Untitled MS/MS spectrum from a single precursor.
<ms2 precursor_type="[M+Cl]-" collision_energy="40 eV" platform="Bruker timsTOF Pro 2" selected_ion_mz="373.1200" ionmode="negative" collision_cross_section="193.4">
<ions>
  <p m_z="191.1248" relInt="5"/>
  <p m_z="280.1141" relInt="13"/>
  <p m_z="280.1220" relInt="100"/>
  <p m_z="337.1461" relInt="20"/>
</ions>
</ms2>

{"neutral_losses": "ClH (hydrogen chloride) to 337.1461", "formula": "C16H23ClN4O2", "smiles": "NCC(=O)NCC(=O)NC1CCN(Cc2ccc(Cl)cc2)CC1"}
